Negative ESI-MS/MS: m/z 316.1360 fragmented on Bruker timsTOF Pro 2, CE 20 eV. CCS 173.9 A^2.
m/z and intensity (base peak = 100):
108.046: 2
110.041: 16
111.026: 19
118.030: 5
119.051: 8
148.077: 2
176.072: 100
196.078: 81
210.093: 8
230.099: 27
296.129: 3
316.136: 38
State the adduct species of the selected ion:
[M-H]-
Precursor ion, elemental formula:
C18H19FNO3-
Assign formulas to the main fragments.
210.093 C11H13FNO2-, 196.078 C10H11FNO2-, 176.072 C10H10NO2-, 119.051 C8H7O-, 111.026 C6H4FO-
Label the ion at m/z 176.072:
C10H10NO2-
Name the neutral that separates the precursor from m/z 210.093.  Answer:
C7H6O
Which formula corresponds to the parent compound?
C18H20FNO3
What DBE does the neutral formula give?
9
Substructure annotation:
amide; phenol; benzene ring; aryl fluoride
Structure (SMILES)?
CCC(Oc1ccccc1F)C(=O)NCCc1ccccc1O
